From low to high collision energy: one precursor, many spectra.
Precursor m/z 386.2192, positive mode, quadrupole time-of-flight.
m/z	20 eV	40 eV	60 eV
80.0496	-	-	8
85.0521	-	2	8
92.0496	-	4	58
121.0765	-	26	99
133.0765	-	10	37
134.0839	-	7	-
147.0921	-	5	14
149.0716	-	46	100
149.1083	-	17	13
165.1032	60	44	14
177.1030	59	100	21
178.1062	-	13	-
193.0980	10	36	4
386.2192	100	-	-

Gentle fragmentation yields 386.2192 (C20H28N5O3+) as the main ion, while stronger fragmentation makes 149.0716 (C8H9N2O+) the main ion.
- Ion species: [M+H]+
- Assign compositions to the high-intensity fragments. 193.0980 C10H13N2O2+, 177.1030 C10H13N2O+, 165.1032 C9H13N2O+, 149.1083 C9H13N2+, 149.0716 C8H9N2O+, 147.0921 C9H11N2+, 133.0765 C8H9N2+, 121.0765 C7H9N2+
- What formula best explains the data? C20H27N5O3
- Write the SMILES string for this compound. c1(C(=O)NCc2cccnc2N2CCOCC2)c2c(nn1C)C(C)OC(C)C2
